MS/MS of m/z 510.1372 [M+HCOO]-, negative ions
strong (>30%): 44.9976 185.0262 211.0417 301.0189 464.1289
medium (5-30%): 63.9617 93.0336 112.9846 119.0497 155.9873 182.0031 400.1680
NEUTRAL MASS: 465.1392
FORMULA: C21H27N3O5S2
FRAGMENTS: 119.0497 C8H7O-
GROUPS: sulfone; tertiary amine; benzene ring; pyridine; piperazine
SMILES: C1(N2CCN(c3ccccn3)CC2)CS(=O)(=O)CC1S(=O)(=O)c1ccc(OCC)cc1
INSTRUMENT: Orbitrap ID-X
COLLISION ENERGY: stepped or merged NCE 15/20/60
